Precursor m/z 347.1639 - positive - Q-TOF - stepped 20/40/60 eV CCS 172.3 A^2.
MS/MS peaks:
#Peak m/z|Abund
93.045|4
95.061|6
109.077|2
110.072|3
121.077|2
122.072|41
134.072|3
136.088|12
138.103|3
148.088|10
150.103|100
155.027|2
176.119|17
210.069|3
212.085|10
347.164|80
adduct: [M+H]+
candidate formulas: C18H23ClN4O (+1.7 ppm), C17H23N4O2P (+2.2 ppm), C10H21F3N6O4 (-2.9 ppm), C13H29ClFN2O3P (-6.4 ppm), C13H20F6N4 (-7.5 ppm); 65 CHNOPSFCl formulas within 10 ppm
formula: C18H23ClN4O
fragments: 212.085 C11H15ClNO+; 176.119 C10H14N3+; 150.103 C8H12N3+; 148.088 C8H10N3+; 136.088 C7H10N3+; 122.072 C6H8N3+; 95.061 C5H7N2+; 93.045 C5H5N2+
rdbe: 9
smiles: Cc1ccc(N2CCCN(CCOc3ccccc3Cl)CC2)nn1
